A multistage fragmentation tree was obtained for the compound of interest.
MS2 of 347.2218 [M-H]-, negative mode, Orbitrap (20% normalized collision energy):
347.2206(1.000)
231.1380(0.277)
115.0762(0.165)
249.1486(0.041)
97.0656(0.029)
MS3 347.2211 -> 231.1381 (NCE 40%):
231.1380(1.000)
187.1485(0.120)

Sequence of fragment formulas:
C21H31O4- -(C6H12O2)-> C15H19O2-
Formula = C21H32O4
Smiles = C=C(C(=O)O)C1CC(OC(=O)CC(C)CC)C2(C)CCCC(=C)C2C1
